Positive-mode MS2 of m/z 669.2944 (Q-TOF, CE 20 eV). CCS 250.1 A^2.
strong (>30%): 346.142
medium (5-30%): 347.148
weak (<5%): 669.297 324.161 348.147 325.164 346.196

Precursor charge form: [2M+Na]+. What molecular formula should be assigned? C20H21NO3. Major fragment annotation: 346.142 C20H21NNaO3+.
